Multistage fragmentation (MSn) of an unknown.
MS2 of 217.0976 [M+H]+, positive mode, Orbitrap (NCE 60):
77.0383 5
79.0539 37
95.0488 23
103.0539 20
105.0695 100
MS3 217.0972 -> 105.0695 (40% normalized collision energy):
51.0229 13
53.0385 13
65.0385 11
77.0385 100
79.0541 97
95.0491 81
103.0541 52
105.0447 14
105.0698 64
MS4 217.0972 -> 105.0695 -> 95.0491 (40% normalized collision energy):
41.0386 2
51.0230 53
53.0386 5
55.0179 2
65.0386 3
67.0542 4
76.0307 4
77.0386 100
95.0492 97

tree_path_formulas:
C12H13N2O2+ -(C4H4N2O2)-> C8H9+
Write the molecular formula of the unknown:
C12H12N2O2
Write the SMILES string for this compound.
Cc1cccc(Cn2cc(C(=O)O)cn2)c1
